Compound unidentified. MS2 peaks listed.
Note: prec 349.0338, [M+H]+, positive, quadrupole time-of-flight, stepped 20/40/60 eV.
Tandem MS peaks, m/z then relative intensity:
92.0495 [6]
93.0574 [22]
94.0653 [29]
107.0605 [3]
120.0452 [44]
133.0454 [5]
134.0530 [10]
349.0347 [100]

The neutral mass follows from [M+H]+ as 349.0338 - 1.0073 = 348.0265 Da.
Elemental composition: C16H14BrFN2O, -2.4 ppm, RDBE 10.
Main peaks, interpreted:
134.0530 C9H7F+, loss of C7H8BrN2O
133.0454 C9H6F+, loss of C7H9BrN2O
120.0452 C7H6NO+, loss of C9H9BrFN
107.0605 C6H7N2+, loss of C10H8BrFO
94.0653 C6H8N+, loss of C10H7BrFNO
93.0574 C6H7N+, loss of C10H8BrFNO
92.0495 C6H6N+, loss of C10H9BrFNO
Explained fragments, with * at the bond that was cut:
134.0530 *c1ccc(C2CC2*)cc1F
133.0454 *c1ccc(C2CC2*)cc1F
120.0452 *C(=O)Cc1ccncc1
94.0653 *Cc1ccncc1
Note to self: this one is O=C(Cc1ccncc1)NC1CC1c1ccc(Br)c(F)c1, C16H14BrFN2O.
